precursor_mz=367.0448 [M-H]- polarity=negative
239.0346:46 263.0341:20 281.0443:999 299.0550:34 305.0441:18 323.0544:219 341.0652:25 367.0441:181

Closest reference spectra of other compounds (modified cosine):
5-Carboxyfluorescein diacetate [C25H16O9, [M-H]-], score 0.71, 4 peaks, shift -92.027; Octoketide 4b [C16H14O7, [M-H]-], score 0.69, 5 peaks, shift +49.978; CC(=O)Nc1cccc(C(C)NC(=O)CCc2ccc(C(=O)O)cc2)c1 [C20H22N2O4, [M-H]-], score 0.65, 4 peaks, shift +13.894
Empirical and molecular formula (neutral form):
C19H12O8
SMILES:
CC(=O)Oc1cccc2c1C(=O)c1c(OC(C)=O)cc(C(=O)O)cc1C2=O
Known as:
Diacerein
Which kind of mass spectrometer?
Orbitrap ID-X
Which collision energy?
NCE 15
